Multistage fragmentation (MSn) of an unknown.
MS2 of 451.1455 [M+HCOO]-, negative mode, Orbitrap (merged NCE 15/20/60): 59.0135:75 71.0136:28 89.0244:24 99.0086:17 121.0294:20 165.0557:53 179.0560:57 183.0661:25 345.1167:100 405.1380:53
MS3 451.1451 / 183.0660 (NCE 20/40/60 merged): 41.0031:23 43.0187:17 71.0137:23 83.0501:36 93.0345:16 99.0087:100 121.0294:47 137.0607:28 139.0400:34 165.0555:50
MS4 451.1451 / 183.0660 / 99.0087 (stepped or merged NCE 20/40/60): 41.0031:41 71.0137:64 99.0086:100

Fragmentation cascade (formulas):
C18H27O13-, minus C9H16O9 gives C9H11O4-, minus C5H8O gives C4H3O3-
{"formula": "C17H26O11", "smiles": "CC(=O)OC1(C)CC(O)C2(O)C=COC(OC3OC(CO)C(O)C(O)C3O)C12", "name": "8-O-Acetylharpagide"}
